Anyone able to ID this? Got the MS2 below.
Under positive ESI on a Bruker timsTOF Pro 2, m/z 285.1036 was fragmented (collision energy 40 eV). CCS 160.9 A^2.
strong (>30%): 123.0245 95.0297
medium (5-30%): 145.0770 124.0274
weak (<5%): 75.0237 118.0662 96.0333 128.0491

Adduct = [M+H]+
Neutral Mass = 284.0961
Precursor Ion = C16H14FN2O2+
Fragments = 123.0245 C7H4FO+; 95.0297 C6H4F+
Formula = C16H13FN2O2
Rdbe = 11
Groups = amide, lactam, benzene ring, aryl fluoride
Smiles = O=C1NCCN(C(=O)c2ccc(F)cc2)c2ccccc21
